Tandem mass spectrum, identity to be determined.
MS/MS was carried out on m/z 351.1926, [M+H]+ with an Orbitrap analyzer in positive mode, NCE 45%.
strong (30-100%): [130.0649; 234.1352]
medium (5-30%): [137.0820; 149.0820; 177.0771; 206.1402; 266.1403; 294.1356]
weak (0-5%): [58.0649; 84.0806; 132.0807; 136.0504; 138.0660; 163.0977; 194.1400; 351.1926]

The [M+H]+ assignment implies a neutral mass of 351.1926 - 1.0073 = 350.1853 Da.
Only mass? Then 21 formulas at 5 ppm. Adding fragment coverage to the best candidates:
C19H22N6O -0.5 ppm, 100%
C19H30N2S2 +0.8 ppm, 48%
C11H24ClFN10 -1.4 ppm, 39%
C18H26N2O5 +3.3 ppm, 46%
C16H23FN6O2 -3.8 ppm, 98%
Top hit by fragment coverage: C19H22N6O [-0.5 ppm, RDBE 12]
Assign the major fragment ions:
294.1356 C16H16N5O+, loss of C3H7N
266.1403 C15H16N5+, loss of C4H7NO
234.1352 C11H16N5O+, loss of C8H7N
206.1402 C10H16N5+, loss of C9H7NO
149.0820 C7H9N4+, loss of C12H14N2O
137.0820 C6H9N4+, loss of C13H14N2O
130.0649 C9H8N+, loss of C10H15N5O
Spectrum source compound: CN1CCN(c2cc(NC(=O)Cn3ccc4ccccc43)ncn2)CC1, C19H22N6O.
